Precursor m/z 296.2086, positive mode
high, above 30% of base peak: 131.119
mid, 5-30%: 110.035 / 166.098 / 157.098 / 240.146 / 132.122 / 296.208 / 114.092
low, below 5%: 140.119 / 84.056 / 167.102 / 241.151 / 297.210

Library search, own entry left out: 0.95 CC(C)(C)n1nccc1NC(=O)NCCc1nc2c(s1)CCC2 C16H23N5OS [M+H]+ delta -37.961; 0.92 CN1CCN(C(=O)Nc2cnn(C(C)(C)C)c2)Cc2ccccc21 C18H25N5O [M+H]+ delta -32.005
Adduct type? [M+H]+
Neutral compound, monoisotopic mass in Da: 295.2008
Formula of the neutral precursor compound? C14H25N5O2
Best-matching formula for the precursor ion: C14H26N5O2+
Please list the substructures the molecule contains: secondary amine, urea, pyrazole
Give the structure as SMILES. CC(C)(C)n1nccc1NC(=O)NCC1CNCCCO1
MS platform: Bruker timsTOF Pro 2
CE: 20 eV
CCS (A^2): 173.2
